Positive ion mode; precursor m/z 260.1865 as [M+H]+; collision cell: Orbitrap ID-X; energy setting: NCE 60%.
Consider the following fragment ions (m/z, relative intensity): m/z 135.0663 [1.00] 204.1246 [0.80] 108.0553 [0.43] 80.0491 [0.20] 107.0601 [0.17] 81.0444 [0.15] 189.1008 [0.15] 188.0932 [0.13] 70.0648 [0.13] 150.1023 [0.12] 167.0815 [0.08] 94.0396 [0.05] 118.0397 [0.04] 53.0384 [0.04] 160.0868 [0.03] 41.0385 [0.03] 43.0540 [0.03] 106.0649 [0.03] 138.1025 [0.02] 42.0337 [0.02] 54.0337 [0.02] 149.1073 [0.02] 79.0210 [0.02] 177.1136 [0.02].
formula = C14H21N5
smiles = CC(C)c1nccc(Nc2cnn(C(C)(C)C)c2)n1
